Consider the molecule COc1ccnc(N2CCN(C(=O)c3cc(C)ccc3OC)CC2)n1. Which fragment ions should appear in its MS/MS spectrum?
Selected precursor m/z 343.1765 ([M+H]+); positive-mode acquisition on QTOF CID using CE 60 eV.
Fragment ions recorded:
65.039 : 4
77.039 : 10 (C6H5+)
78.047 : 15 (C6H6+)
91.055 : 100 (C7H7+)
93.071 : 4 (C7H9+)
105.034 : 25 (C7H5O+)
106.042 : 44
119.050 : 3 (C8H7O+)
134.037 : 15
149.061 : 57 (C9H9O2+)
CCS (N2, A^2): 180.0
